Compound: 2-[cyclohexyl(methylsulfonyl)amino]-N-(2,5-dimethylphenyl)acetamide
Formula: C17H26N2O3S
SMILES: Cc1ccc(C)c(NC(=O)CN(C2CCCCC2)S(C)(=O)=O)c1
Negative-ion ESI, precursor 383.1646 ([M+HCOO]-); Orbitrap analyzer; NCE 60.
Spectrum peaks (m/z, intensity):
| m/z | rel. int. |
|---|---|
| 44.9977 | 7 |
| 60.9747 | 3 |
| 63.9619 | 20 |
| 78.9853 | 40 |
| 120.0814 | 50 |
| 216.0697 | 20 |
| 241.1711 | 3 |
| 259.1814 | 100 |
